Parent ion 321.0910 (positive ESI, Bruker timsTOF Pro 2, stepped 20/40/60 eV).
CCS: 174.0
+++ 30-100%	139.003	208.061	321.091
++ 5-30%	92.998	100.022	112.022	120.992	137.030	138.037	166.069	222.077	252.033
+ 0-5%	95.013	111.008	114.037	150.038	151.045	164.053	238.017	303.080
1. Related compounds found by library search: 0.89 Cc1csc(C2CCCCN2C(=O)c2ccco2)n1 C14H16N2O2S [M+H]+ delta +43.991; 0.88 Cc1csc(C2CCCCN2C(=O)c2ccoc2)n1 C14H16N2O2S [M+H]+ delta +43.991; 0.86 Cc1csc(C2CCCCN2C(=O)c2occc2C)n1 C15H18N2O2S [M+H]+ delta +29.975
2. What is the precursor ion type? [M+H]+
3. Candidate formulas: C15H16N2O4S (+2.0 ppm), C9H19Cl2FN4O3 (+5.9 ppm), C12H12N6O5 (-10.0 ppm); 78 CHNOPSFCl formulas within 10 ppm
4. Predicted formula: C15H16N2O4S
5. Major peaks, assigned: 222.077 C11H12NO4+, 208.061 C10H10NO4+, 166.069 C9H12NS+, 139.003 C6H3O4+, 120.992 C6HO3+, 112.022 C5H6NS+, 100.022 C4H6NS+, 92.998 C5HO2+
6. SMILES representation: Cc1csc(C2CCCCN2C(=O)c2cc(C(=O)O)co2)n1
7. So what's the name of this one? 5-[2-(4-methyl-1,3-thiazol-2-yl)piperidine-1-carbonyl]furan-3-carboxylic acid
